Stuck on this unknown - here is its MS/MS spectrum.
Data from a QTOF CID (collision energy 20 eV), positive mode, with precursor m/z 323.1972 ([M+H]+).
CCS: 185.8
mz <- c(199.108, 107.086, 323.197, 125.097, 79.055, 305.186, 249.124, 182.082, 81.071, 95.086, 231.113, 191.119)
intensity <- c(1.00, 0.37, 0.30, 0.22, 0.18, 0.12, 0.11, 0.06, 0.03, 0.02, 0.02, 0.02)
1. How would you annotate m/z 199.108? C9H15N2O3+
2. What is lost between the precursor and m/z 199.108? C8H12O
3. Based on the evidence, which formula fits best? C17H26N2O4
4. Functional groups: amide
5. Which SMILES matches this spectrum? CC(C)(C)OCc1cc(C(=O)NC2CCOC23CCCC3)no1
6. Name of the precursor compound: 5-[(tert-butoxy)methyl]-N-{1-oxaspiro[4.4]nonan-4-yl}-1,2-oxazole-3-carboxamide
